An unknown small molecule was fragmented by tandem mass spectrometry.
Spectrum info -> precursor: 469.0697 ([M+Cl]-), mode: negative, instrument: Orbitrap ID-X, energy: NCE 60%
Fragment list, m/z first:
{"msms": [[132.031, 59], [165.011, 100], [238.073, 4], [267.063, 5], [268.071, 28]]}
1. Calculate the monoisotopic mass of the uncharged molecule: 434.1009
2. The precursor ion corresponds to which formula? C17H18ClN6O6S-
3. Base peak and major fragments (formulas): 132.031 C5H2N5-
4. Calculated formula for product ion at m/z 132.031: C5H2N5-
5. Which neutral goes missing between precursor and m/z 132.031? C12H16ClNO6S
6. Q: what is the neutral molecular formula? C17H18N6O6S
7. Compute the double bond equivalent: 12
8. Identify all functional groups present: alcohol; aniline nitrogen; nitro; thioether; benzene ring; imidazole; pyrimidine
9. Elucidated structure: Nc1nc(SCc2ccc([N+](=O)[O-])cc2)c2ncn(C3OC(CO)C(O)C3O)c2n1
10. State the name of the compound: NBTGR
